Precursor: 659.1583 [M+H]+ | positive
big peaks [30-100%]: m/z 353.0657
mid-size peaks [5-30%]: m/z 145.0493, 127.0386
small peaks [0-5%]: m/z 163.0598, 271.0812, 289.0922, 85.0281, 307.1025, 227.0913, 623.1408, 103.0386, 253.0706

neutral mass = 658.1534
formula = C31H30O16
np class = Shikimates and Phenylpropanoids > Coumarins > Simple coumarins
groups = carboxylic acid; ester; alcohol; methoxy; glycoside; benzene ring
name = HY-N8128
smiles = COc1cc2cc(Oc3ccc4ccc(=O)oc4c3)c(=O)oc2cc1OC1OC(COC(=O)CC(C)(O)CC(=O)O)C(O)C(O)C1O
instrument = Orbitrap ID-X
collision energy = NCE 15%
